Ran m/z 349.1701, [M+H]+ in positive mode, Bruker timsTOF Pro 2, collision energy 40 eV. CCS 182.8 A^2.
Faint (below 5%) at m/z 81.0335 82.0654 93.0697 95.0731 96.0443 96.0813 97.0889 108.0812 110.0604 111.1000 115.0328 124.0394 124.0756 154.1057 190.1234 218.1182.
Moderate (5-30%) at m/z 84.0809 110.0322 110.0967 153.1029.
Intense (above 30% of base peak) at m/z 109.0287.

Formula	C17H24N4O2S
Smiles	CC(N)C1CCCN(C(=O)c2ccc(CSc3nccn3C)o2)C1
